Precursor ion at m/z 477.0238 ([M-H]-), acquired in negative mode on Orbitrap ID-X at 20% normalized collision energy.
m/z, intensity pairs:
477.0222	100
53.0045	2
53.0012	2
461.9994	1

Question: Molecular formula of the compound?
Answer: C20H13ClF2N4O4S
Question: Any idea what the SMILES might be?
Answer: COc1ncc(-c2ccc3ncc(Cl)c(=O)n3c2)cc1NS(=O)(=O)c1ccc(F)cc1F
Question: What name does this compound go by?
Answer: PI3K/mTOR Inhibitor-2
